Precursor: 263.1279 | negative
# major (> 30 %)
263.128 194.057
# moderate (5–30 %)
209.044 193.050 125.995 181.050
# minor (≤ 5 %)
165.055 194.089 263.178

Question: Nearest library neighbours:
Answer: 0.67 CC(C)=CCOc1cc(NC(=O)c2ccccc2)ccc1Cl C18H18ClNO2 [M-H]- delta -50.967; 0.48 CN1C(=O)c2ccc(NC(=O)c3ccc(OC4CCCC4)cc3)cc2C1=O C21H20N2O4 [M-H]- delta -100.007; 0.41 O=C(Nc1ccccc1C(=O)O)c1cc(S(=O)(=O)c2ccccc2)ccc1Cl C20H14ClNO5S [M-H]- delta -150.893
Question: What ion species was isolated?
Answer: [M-H]-
Question: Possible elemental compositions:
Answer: C16H21FS (+1.4 ppm), C8H17FN6O3 (+2.1 ppm), C15H20O4 (-3.7 ppm); 6 CHNOPSFCl formulas within 5 ppm
Question: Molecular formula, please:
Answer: C15H20O4
Question: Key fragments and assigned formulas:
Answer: 194.057 C10H10O4-, 193.050 C10H9O4-, 181.050 C9H9O4-, 125.995 C5H2O4-
Question: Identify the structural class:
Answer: Organic acids and derivatives > Vinylogous acids
Question: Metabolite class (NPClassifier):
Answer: Terpenoids > Meroterpenoids > Polyprenylated cyclic polyketides (Hop meroterpenoids)
Question: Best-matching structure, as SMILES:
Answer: CC(C)=CCC1(CC=C(C)C)C(=O)C(O)=C(O)C1=O
Question: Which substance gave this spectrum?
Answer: hulupinic acid
Question: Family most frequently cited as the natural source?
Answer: Cannabaceae
Question: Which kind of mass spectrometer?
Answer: Orbitrap ID-X
Question: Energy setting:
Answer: NCE 20
